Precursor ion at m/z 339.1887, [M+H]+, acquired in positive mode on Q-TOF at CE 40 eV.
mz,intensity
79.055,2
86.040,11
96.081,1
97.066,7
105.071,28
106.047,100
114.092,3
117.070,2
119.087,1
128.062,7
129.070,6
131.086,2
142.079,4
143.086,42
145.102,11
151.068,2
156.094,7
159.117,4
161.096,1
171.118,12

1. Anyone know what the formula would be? C18H24F2N2O2
2. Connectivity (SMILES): Cc1ccccc1C1(CNC(=O)C2CC(F)(F)CN2)CCOCC1
